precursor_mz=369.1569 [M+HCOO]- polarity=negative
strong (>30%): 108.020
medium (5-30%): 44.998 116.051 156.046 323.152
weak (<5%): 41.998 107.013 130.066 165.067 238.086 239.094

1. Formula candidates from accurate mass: C18H20N4O2 (+0.2 ppm), C10H22ClFN8O (-0.7 ppm), C11H17FN10O (+5.0 ppm); 18 CHNOPSFCl formulas within 5 ppm
2. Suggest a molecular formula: C18H20N4O2
3. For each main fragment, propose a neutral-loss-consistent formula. 323.152 C18H19N4O2-; 239.094 C13H11N4O-; 156.046 C10H6NO-; 116.051 C8H6N-; 108.020 C4H2N3O-
4. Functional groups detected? amide, benzene ring, indole, pyrazole
5. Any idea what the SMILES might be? O=C(Cn1ccc2ccccc21)Nc1cnn(C2CCOCC2)c1
6. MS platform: Orbitrap ID-X
7. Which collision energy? NCE 60%
